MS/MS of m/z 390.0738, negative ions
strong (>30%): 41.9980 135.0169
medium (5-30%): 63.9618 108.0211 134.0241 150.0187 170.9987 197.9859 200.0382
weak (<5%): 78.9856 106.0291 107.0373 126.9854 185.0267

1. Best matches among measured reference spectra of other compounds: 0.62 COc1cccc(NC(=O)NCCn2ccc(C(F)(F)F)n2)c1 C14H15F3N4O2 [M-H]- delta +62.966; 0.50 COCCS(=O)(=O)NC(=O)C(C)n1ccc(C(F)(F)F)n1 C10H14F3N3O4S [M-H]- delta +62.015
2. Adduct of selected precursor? [M-H]-
3. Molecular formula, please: C15H16F3N3O4S
4. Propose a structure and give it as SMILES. CCOc1cccc(S(=O)(=O)NC(=O)C(C)n2ccc(C(F)(F)F)n2)c1
5. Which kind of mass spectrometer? Orbitrap ID-X
6. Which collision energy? NCE 60
